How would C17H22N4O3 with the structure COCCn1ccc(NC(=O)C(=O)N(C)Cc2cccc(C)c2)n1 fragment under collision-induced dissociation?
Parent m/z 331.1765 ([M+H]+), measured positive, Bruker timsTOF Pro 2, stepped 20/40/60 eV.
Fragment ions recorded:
|| m/z || Int. ||
|| 77.0387 || 102 ||
|| 79.0544 || 101 ||
|| 103.0546 || 69 ||
|| 105.0703 || 1000 ||
|| 136.0510 || 34 ||
|| 168.0776 || 42 ||
|| 180.0772 || 62 ||
|| 246.1615 || 34 ||
|| 272.1400 || 105 ||
|| 331.1771 || 202 ||
